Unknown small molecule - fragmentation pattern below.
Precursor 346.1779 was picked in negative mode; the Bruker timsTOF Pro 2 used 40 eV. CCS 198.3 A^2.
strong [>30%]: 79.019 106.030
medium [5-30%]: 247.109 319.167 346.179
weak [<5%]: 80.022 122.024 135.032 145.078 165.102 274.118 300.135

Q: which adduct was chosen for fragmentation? [M-H]-
What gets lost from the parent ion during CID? CHN (hydrogen cyanide) to 319.167, C2H6O (ethanol) to 300.135
Suggest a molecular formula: C18H25N3O4
Top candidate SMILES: CCOC1CC(CNC(=O)c2cc(C#N)oc2C)(N2CCOCC2)C1
Give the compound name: 5-cyano-N-{[3-ethoxy-1-(morpholin-4-yl)cyclobutyl]methyl}-2-methylfuran-3-carboxamide
